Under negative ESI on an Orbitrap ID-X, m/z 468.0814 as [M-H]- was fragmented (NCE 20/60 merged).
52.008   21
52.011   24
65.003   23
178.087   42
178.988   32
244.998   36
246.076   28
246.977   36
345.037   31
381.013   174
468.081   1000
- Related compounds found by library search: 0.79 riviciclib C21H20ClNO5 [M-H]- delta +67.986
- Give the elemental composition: C22H19ClF3NO5
- Key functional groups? phenol; alcohol; tertiary amine; benzene ring; pyrrolidine; trifluoromethyl; aryl chloride
- Structure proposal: CN1CCC(c2c(O)cc(O)c3c(=O)cc(-c4ccc(C(F)(F)F)cc4Cl)oc23)C1CO
- Best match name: Voruciclib
